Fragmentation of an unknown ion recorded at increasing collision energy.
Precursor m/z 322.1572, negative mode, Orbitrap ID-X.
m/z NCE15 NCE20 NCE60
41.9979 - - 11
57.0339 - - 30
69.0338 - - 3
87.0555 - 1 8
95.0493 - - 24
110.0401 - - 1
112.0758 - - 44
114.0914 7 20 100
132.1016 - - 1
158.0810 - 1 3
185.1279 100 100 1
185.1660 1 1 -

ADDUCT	[M-H]-
FRAGMENTS	114.0914 C6H12NO-; 112.0758 C6H10NO-; 95.0493 C6H7O-; 57.0339 C3H5O-; 41.9979 CNO-
FORMULA	C16H22FN3O3
SMILES	CCNC(=O)NC1CCCC(OC(=O)Nc2ccc(F)cc2)C1
